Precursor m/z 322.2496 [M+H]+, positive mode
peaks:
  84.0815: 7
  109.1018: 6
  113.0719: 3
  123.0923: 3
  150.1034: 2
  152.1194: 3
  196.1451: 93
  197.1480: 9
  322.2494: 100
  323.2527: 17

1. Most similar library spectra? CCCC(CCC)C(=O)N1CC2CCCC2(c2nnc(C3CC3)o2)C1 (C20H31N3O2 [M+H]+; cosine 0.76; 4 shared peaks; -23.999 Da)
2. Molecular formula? C18H31N3O2
3. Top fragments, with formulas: 196.1451 C10H18N3O+, 109.1018 C8H13+, 84.0815 C5H10N+
4. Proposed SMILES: CCC(CC(=O)N1CCC(c2ccnn2CCO)CC1)C(C)C
5. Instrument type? Bruker timsTOF Pro 2
6. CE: stepped 20/40/60 eV
7. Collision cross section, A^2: 191.4
